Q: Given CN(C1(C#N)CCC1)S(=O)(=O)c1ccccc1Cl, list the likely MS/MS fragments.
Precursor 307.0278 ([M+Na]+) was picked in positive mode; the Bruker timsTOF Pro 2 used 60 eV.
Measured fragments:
74.014 14
75.023 49
82.066 3
84.081 6
111.000 100
115.054 2
130.970 3
130.973 7
141.006 3
158.098 3
158.964 6
CCS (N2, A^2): 165.8
